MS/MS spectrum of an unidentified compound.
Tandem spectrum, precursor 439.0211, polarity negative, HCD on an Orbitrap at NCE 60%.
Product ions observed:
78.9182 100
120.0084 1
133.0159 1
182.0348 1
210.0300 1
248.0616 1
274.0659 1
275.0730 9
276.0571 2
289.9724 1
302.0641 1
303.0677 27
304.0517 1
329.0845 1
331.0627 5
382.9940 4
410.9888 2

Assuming [M-H]-, subtracting the adduct gives 439.0211 + 1.0073 = 440.0284 Da for the neutral.
The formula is C20H14BrFN4O2 (-0.1 ppm, RDBE 15).
Main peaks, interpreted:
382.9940 C20H8BrN4-, loss of FH5O2
331.0627 C18H8FN4O2-, loss of C2H5Br
303.0677 C20H7N4-, loss of BrFH6O2
78.9182 Br-, loss of C20H13FN4O2; bromide
Best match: Fc1ccc(-c2nc3cnc(Br)cn3c2Nc2ccc3c(c2)OCCO3)cc1 [C20H14BrFN4O2]
